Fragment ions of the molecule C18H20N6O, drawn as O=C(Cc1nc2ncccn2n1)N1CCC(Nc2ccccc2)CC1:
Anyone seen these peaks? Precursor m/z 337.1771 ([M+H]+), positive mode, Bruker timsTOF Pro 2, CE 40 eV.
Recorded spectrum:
s, > 30 %: 161.046	133.051
m, 5–30 %: 84.081	106.040
w, ≤ 5 %: 190.072	79.030	244.119
